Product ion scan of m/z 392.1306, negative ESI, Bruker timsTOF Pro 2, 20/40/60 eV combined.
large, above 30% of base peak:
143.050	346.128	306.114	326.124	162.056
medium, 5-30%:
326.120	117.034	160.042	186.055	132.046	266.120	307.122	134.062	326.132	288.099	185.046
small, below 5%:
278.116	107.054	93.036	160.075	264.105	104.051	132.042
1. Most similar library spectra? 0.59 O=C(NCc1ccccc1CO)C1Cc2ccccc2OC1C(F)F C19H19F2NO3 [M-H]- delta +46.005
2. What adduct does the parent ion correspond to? [M+HCOO]-
3. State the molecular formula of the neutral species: C19H19F2NO3
4. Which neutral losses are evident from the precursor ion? CH2O2 (formic acid from the adduct) to 346.128
5. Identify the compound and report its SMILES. O=C(NCc1cccc(CO)c1)C1Cc2ccccc2OC1C(F)F
